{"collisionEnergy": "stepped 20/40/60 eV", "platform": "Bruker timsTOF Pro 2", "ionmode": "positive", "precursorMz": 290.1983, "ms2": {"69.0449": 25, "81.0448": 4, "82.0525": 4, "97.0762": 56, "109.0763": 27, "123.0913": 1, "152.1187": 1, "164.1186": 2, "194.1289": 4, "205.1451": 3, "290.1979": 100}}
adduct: [M+H]+
formula: C15H23N5O
rdbe: 7
groups: secondary amine, imidazole, pyrazole
smiles: CCn1cncc1CNC1CCOC1c1cn(C)nc1C
name: (2R,3S)-2-(1,3-dimethyl-1H-pyrazol-4-yl)-N-[(1-ethyl-1H-imidazol-5-yl)methyl]oxolan-3-amine
